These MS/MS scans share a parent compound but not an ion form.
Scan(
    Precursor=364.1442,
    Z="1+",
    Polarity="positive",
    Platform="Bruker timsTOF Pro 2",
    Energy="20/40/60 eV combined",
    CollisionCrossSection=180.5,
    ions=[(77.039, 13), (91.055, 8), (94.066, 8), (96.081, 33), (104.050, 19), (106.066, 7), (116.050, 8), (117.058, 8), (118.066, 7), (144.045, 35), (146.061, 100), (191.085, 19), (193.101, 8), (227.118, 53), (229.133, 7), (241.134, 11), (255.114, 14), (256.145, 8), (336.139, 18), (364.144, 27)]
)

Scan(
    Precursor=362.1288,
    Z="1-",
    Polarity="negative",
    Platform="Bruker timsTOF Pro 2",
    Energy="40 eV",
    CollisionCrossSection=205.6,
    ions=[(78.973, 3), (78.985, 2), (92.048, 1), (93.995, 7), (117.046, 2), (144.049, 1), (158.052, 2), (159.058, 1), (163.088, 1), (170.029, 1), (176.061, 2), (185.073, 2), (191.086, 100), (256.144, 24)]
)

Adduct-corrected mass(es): 363.1369 from 364.1442 as [M+H]+; 363.1361 from 362.1288 as [M-H]-.
Q: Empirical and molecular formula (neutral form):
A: C16H21N5O3S
Q: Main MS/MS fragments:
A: from the [M+H]+ precursor, 106.066 C7H8N+; 104.050 C7H6N+; 96.081 C6H10N+; 94.066 C6H8N+; 77.039 C6H5+
Q: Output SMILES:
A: CS(=O)(=O)NCC1CCCN(C(=O)c2cn(-c3ccccc3)nn2)C1
